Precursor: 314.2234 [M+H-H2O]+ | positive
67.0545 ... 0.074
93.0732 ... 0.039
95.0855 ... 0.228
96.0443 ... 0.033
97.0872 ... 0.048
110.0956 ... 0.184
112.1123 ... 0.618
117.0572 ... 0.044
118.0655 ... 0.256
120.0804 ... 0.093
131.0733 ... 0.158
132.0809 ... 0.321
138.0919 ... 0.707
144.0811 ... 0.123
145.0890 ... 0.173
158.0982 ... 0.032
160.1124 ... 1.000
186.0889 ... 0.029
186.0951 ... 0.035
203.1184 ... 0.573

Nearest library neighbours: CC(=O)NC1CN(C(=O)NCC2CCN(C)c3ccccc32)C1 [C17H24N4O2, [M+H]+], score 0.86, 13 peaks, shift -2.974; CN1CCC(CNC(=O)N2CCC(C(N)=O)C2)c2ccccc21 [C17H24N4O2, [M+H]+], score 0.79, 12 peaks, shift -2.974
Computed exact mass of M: 331.2260
Identify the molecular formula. C19H29N3O2
Moieties: alcohol; aniline nitrogen; urea; benzene ring; pyrrolidine
Translate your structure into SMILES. CN1CCC(CNC(=O)N2CCCC2C(C)(C)O)c2ccccc21
Name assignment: 2-(2-hydroxypropan-2-yl)-N-[(1-methyl-1,2,3,4-tetrahydroquinolin-4-yl)methyl]pyrrolidine-1-carboxamide
MS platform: Bruker timsTOF Pro 2
Which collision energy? 40 eV
Collision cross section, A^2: 171.7
